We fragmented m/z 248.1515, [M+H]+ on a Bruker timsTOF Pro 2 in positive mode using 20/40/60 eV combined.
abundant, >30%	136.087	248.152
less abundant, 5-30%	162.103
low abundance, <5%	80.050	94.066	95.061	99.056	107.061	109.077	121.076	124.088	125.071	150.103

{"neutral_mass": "247.1433", "formula": "C12H17N5O", "fragments": "162.103 C9H12N3+, 150.103 C8H12N3+, 136.087 C7H10N3+, 125.071 C6H9N2O+, 95.061 C5H7N2+", "rdbe": "7", "smiles": "Cc1cc(N2CC(N3CCNC3=O)C2)nc(C)n1"}
